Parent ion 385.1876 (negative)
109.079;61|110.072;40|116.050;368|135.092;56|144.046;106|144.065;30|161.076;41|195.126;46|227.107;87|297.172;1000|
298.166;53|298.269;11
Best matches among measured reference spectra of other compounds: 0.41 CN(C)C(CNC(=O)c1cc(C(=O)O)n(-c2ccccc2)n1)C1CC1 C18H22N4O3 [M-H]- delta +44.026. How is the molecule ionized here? [M+CH3COO]-. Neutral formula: C18H22N4O2. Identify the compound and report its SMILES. Cn1cc(NC(=O)N2CCOC3(CCC3)C2)c(-c2ccccc2)n1. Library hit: N-(1-methyl-3-phenyl-1H-pyrazol-4-yl)-5-oxa-8-azaspiro[3.5]nonane-8-carboxamide. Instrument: Bruker timsTOF Pro 2. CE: 40 eV. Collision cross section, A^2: 194.8.
